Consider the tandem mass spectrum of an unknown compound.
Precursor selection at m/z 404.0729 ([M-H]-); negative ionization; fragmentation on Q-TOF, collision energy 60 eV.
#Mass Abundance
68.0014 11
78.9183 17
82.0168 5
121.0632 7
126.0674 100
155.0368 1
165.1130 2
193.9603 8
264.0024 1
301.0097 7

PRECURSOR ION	C17H19BrN5O2-
FRAGMENTS	301.0097 C13H10BrN4-, 193.9603 C8H5BrN-, 126.0674 C5H8N3O-, 78.9183 Br-, 68.0014 C2N2O-
DIAGNOSTIC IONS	78.9183 = bromide
FORMULA	C17H20BrN5O2
RDBE	10
GROUPS	amide; tertiary amine; benzene ring; indole; aryl bromide
SMILES	CN(C)Cc1nc(C(C)(C)NC(=O)c2cc3ccc(Br)cc3[nH]2)no1
